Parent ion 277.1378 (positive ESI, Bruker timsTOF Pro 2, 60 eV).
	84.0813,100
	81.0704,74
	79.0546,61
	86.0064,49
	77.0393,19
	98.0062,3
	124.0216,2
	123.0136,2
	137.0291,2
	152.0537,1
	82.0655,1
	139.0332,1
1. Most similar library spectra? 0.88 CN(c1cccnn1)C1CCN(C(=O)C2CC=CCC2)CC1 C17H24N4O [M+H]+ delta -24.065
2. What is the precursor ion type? [M+H]+
3. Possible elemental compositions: C15H20N2OS (+3.2 ppm), C14H22ClFO2 (+4.7 ppm), C12H18F2N2O3 (+7.2 ppm), C12H24N2OS2 (-9.0 ppm); 21 CHNOPSFCl formulas within 10 ppm
4. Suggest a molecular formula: C15H20N2OS
5. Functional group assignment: amide, piperidine, thiazole
6. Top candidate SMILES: O=C(C1CC=CCC1)N1CCCCC1c1nccs1
